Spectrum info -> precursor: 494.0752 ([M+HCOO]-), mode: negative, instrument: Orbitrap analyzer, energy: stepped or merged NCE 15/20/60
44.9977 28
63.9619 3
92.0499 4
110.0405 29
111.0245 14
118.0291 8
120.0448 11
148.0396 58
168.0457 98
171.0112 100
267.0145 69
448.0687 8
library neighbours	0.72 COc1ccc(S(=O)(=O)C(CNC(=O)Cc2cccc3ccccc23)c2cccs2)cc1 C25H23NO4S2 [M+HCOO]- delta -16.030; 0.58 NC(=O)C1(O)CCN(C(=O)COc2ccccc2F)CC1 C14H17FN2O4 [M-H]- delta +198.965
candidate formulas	C21H20FNO5S2 (+0.7 ppm), C14H17F5N3O6P (-1.1 ppm), C22H22ClFNO2PS (-2.6 ppm); 163 CHNOPSFCl formulas within 5 ppm
formula	C21H20FNO5S2
smiles	COc1ccc(S(=O)(=O)C(CNC(=O)COc2ccccc2F)c2cccs2)cc1
